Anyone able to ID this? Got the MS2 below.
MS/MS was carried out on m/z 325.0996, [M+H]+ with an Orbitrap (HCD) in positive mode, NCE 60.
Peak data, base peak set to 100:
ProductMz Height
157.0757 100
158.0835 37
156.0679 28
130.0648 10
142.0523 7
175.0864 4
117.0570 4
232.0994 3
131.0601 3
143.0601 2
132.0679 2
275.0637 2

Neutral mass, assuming [M+H]+: 325.0996 - 1.0073 = 324.0923 Da.
formula_candidates=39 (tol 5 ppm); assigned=C18H16N2O2S; error=-2.9 ppm; rdbe=12
The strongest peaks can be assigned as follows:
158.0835 C10H10N2+, loss of C8H7O2S
157.0757 C10H9N2+, loss of C8H8O2S
156.0679 C10H8N2+, loss of C8H9O2S
142.0523 C9H6N2+, loss of C9H11O2S
Putative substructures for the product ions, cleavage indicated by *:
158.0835 *Cc1nc2ccccc2nc1C
157.0757 *Cc1nc2ccccc2nc1C
156.0679 *Cc1nc2ccccc2nc1C
142.0523 *c1nc2ccccc2nc1C
Record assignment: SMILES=C(Sc1ccccc1C(=O)OC)c1nc2ccccc2nc1C; formula=C18H16N2O2S
